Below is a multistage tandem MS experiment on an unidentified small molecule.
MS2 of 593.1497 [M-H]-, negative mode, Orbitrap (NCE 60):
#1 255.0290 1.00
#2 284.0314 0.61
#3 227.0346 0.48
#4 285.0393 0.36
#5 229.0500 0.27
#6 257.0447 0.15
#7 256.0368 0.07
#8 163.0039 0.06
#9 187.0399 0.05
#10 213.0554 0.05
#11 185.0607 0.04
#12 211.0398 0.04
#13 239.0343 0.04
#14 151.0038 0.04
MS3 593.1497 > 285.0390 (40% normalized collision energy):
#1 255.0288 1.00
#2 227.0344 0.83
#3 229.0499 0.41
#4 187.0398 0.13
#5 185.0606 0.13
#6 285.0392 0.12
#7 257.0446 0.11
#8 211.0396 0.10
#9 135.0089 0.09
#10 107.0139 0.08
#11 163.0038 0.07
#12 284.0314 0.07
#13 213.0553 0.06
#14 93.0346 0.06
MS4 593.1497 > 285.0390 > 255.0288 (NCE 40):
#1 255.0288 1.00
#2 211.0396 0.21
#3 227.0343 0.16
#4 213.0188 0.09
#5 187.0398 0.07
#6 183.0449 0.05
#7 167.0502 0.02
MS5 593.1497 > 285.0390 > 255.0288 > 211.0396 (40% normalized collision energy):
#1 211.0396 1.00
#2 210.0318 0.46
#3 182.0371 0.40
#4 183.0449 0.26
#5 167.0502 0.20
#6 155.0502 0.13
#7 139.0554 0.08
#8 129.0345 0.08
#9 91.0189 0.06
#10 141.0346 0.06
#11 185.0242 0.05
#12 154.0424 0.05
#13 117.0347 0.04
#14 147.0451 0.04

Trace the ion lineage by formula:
C27H29O15- -(C12H20O9)-> C15H9O6- -(CH2O)-> C14H7O5- -(CO2)-> C13H7O3-
Formula	C27H30O15
Class	Flavonoids / Flavonoid glycosides
Np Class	Shikimates and Phenylpropanoids; Flavonoids; Flavonols
Smiles	CC1OC(OC2C(O)C(CO)OC(Oc3c(-c4ccc(O)cc4)oc4cc(O)cc(O)c4c3=O)C2O)C(O)C(O)C1O
Name	3''-O-L-Rhamnopyranosylastragalin
Reported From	Peltophorum pterocarpum, Justicia laevilinguis, Justicia comata and others
